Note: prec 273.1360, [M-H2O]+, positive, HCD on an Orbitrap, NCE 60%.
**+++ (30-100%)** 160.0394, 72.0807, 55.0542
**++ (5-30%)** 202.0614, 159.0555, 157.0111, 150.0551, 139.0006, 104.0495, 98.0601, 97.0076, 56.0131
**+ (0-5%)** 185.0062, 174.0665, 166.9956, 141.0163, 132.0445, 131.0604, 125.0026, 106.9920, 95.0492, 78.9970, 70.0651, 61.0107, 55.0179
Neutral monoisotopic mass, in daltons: 291.1471. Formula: C16H21NO4.
